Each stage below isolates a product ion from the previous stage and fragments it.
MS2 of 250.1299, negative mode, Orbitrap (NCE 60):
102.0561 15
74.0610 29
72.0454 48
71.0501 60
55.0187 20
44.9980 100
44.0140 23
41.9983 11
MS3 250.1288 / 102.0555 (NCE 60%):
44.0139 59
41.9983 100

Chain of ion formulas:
C10H20NO6-, minus C6H12O4 gives C4H8NO2-
Question: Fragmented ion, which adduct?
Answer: [M+HCOO]-
Question: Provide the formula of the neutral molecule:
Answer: C9H19NO4
Question: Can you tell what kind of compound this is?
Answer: Fatty amides
Question: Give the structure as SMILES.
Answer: CC(C)(CO)C(O)C(=O)NCCCO
